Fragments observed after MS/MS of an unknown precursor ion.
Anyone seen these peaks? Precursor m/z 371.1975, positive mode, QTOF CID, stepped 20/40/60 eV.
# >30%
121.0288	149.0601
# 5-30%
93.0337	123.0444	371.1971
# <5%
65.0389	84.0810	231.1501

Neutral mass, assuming [M+H]+: 371.1975 - 1.0073 = 370.1902 Da.
Elemental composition C21H26N2O4 (+2.6 ppm, RDBE 10), picked from 59 formulas within 10 ppm.
Peak-by-peak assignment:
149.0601 C9H9O2+, loss of C12H18N2O2
123.0444 C7H7O2+, loss of C14H20N2O2
121.0288 C7H5O2+, loss of C14H22N2O2
93.0337 C6H5O+, loss of C15H22N2O3
Taken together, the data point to N-[1-(4-ethoxybenzoyl)piperidin-4-yl]-2,5-dimethylfuran-3-carboxamide (C21H26N2O4; CCOc1ccc(C(=O)N2CCC(NC(=O)c3cc(C)oc3C)CC2)cc1).
